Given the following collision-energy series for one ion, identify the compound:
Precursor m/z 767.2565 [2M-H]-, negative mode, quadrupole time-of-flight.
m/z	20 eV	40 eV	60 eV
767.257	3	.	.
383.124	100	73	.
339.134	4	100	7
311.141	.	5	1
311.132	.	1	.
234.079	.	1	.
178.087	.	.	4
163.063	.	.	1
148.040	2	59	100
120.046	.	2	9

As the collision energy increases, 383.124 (C20H19N2O6-) gives way to 148.040 (C8H6NO2-) as the dominant ion.
Fragments	383.124 C20H19N2O6-; 339.134 C19H19N2O4-; 148.040 C8H6NO2-
Formula	C20H20N2O6
Name	2-methoxy-5-{[3-(3-oxo-3,4-dihydro-2H-1,4-benzoxazin-4-yl)propanamido]methyl}benzoic acid
Smiles	COc1ccc(CNC(=O)CCN2C(=O)COc3ccccc32)cc1C(=O)O
